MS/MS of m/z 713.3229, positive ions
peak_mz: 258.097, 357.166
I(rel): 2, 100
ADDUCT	[2M+H]+
FORMULA	C15H19F3N6O
RDBE	8
INSTRUMENT	Bruker timsTOF Pro 2
COLLISION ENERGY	stepped 20/40/60 eV
CCS	267.4
